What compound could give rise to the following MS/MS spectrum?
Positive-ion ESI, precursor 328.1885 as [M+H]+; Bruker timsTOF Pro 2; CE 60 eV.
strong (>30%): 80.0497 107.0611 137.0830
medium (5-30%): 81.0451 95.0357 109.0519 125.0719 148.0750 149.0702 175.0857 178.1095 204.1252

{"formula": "C16H21N7O", "groups": "aniline nitrogen, morpholine, pyrazole, pyrimidine", "smiles": "CCCc1cc(N2CCOC(Cn3cccn3)C2)n2ncnc2n1"}
